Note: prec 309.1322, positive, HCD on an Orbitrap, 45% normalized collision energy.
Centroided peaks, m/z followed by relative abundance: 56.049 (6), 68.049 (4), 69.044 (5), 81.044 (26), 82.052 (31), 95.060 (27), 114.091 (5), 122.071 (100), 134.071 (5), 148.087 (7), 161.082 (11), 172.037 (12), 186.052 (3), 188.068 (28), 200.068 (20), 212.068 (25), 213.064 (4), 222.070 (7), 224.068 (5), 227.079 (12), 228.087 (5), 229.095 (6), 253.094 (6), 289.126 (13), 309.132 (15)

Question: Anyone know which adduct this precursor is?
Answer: [M+H]+
Question: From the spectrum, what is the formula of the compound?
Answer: C15H15F3N4
Question: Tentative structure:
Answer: FC(F)(F)c1cccc(N2CCN(c3cnccn3)CC2)c1
